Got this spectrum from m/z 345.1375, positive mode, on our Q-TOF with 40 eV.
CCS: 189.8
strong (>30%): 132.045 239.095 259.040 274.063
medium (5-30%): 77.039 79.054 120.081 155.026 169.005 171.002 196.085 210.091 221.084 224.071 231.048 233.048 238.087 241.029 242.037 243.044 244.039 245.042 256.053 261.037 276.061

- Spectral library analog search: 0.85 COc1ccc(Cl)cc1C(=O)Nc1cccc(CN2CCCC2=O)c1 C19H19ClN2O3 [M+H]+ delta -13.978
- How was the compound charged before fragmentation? [M+H]+
- Formula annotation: C19H21ClN2O2
- Fragment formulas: 274.063 C15H13ClNO2+; 259.040 C14H10ClNO2+; 238.087 C15H12NO2+; 224.071 C14H10NO2+; 169.005 C8H6ClO2+; 132.045 C8H6NO+; 79.054 C6H7+; 77.039 C6H5+
- Any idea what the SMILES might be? COc1ccc(Cl)cc1C(=O)Nc1cccc(CN2CCCC2)c1
